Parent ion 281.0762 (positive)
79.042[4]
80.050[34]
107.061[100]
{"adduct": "[M+H]+", "formula": "C13H13FN2O2S", "precursor_ion": "C13H14FN2O2S+", "smiles": "Cc1cc(S(=O)(=O)NCc2ccncc2)ccc1F", "instrument": "Bruker timsTOF Pro 2", "collision_energy": "40 eV", "ccs": "167.4"}
